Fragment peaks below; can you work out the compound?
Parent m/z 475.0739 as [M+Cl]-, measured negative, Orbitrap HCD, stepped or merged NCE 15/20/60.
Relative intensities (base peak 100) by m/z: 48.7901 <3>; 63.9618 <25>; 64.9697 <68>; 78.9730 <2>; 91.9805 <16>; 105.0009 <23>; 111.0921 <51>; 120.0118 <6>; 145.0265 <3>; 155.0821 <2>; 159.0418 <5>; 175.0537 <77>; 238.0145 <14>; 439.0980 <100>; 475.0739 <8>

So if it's [M+Cl]-, the molecule itself is 475.0739 - 34.9694 = 440.1045 Da.
Elemental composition C17H23F3N2O4S2 (-1.4 ppm, RDBE 6), picked from 156 formulas within 5 ppm.
My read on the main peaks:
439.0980 C17H22F3N2O4S2-, loss of hydrogen chloride (ClH)
120.0118 C3H6NO2S-, loss of C14H17ClF3NO2S
111.0921 C6H11N2-, loss of C11H12ClF3O4S2
105.0009 C3H5O2S-, loss of C14H18ClF3N2O2S
91.9805 CH2NO2S-, loss of C16H21ClF3NO2S
64.9697 HO2S-, loss of C17H22ClF3N2O2S
63.9618 O2S-, loss of C17H23ClF3N2O2S
Fragment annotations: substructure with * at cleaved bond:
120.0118 *N(*)S(=O)(=O)C1CC1
111.0921 *NCC1CCN(*)CC1
105.0009 *S(=O)(=O)C1CC1
Conclusion: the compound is O=S(=O)(Cc1ccc(C(F)(F)F)cc1)NCC1CCN(S(=O)(=O)C2CC2)CC1, formula C17H23F3N2O4S2.
